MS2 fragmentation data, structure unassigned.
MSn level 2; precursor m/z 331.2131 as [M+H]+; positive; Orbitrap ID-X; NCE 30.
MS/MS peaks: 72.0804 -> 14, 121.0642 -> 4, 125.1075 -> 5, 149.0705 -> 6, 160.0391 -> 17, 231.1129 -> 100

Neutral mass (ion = [M+H]+): 331.2131 - 1.0073 = 330.2058 Da.
13 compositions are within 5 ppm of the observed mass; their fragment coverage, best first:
C18H26N4O2 +0.7 ppm, 100%
C13H27ClN8 +3.3 ppm, 93%
C10H28ClFN8O -0.1 ppm, 90%
Assigned: C18H26N4O2; ppm error +0.7; rings + double bonds 8.
Breaking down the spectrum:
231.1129 C13H15N2O2+, loss of C5H12N2
160.0391 C9H6NO2+, loss of C9H21N3
149.0705 C8H9N2O+, loss of C10H18N2O
121.0642 C8H9O+, loss of C10H18N4O
72.0804 C4H10N+, loss of C14H17N3O2
Everything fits CN1CCN(C(=O)c2ccc(CNC(=O)N3CCCC3)cc2)CC1, a C18H26N4O2 molecule.
